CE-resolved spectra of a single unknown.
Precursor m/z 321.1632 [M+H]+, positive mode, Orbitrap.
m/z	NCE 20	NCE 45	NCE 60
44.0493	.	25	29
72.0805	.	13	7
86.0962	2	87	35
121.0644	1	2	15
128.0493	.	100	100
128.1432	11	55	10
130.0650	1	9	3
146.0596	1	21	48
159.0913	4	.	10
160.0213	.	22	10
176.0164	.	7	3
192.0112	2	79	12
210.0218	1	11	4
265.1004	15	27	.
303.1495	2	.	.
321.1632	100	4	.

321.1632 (C17H25N2O2S+) rules the low-energy spectrum, and 128.0493 (C9H6N+) rules the high-energy one.
What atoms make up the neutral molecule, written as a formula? C17H24N2O2S
Give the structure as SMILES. CCCCN(CCCC)S(=O)(=O)c1cccc2cccnc12
